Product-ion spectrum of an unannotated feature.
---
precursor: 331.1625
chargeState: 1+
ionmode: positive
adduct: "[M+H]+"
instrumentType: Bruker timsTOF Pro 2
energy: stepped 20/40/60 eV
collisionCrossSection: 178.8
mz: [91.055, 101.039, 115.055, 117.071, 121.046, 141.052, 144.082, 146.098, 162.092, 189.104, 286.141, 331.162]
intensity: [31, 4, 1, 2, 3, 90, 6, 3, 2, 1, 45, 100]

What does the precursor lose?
CH3NO (formamide (or NH3 + CO)) to 286.141
Chemical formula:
C19H20F2N2O
Proposed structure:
NC(=O)C1(c2ccccc2)CCN(Cc2ccc(C(F)F)cc2)C1
